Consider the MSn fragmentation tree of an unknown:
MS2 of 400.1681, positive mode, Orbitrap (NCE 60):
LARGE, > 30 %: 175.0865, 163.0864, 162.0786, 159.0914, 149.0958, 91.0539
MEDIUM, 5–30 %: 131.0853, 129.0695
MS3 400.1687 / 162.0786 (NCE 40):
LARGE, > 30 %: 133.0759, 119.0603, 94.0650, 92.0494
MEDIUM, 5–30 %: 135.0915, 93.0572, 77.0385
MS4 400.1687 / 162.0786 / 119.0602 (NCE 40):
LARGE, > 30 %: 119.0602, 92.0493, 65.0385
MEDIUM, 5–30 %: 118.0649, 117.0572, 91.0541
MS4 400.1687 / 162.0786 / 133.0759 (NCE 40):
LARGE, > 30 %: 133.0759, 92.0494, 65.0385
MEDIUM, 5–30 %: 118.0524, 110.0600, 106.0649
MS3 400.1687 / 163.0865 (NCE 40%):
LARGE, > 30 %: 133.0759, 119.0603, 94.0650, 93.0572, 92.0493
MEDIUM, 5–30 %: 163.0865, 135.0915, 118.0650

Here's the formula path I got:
C21H26N3O3S+, minus C12H16NO2S gives C9H10N2O+, minus C2H3O gives C7H7N2+
C21H26N3O3S+, minus C12H16NO2S gives C9H10N2O+, minus CHO gives C8H9N2+
C21H26N3O3S+, minus C12H15NO2S gives C9H11N2O+
1. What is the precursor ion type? [M+H]+
2. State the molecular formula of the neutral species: C21H25N3O3S
3. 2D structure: Cc1nn(CCNS(=O)(=O)c2ccc3c(c2)CCCC3)c(C)c1-c1ccco1
